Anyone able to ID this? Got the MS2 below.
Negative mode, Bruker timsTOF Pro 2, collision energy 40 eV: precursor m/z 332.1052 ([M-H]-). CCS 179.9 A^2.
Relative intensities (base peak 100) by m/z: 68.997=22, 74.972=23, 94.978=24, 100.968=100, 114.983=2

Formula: C14H18F3N3OS
Groups: amide, thioether, pyridine, piperidine, trifluoromethyl
Smiles: Cc1cccc(N2CCC(NC(=O)CSC(F)(F)F)CC2)n1
Name: N-[1-(6-methylpyridin-2-yl)piperidin-4-yl]-2-[(trifluoromethyl)sulfanyl]acetamide
